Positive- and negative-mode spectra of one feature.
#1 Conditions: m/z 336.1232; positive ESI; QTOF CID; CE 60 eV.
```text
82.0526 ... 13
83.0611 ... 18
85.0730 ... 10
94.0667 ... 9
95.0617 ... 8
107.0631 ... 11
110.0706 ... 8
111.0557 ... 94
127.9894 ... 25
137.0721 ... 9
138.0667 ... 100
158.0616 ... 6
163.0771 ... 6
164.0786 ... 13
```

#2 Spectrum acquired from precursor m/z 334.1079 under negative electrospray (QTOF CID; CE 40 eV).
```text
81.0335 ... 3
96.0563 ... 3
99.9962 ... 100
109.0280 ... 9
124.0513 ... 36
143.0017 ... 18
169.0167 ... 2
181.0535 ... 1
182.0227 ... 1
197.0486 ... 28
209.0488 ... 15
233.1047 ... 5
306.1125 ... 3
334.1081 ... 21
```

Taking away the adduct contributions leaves 335.1159 from 336.1232 as [M+H]+; 335.1152 from 334.1079 as [M-H]-.
Determine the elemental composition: C15H18ClN5O2. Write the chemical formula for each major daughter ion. from the [M+H]+ precursor, 138.0667 C6H8N3O+; 127.9894 C5H3ClNO+; 111.0557 C5H7N2O+; 83.0611 C4H7N2+; 82.0526 C4H6N2+. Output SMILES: Cn1ccnc(N2CCC(NC(=O)c3cc(Cl)c[nH]3)CC2)c1=O.
